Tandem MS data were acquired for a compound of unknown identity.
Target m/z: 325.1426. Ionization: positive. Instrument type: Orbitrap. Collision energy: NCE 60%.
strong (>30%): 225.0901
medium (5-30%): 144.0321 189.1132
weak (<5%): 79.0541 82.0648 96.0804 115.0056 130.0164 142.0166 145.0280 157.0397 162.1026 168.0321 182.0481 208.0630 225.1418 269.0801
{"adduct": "[M+H]+", "formula": "C15H21ClN4O2", "groups": "aniline nitrogen, carbamate, piperazine, pyrrolidine, pyrimidine, aryl chloride", "smiles": "CC(C)(C)OC(=O)N1C2CCC1CN(c1ccnc(Cl)n1)C2"}
